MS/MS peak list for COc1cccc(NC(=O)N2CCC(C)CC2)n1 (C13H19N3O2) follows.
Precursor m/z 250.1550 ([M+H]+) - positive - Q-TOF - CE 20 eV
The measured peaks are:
100.113[0.44] "C6H14N+";126.092[0.04] "C7H12NO+";151.051[1.00] "C7H7N2O2+";250.155[0.47] "C13H20N3O2+"
CCS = 158.3
